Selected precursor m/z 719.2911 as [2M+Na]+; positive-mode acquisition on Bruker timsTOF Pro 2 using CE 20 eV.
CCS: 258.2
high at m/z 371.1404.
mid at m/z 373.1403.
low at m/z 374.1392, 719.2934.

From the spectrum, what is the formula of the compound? C18H24N2O3S. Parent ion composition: C36H48N4NaO6S2+.
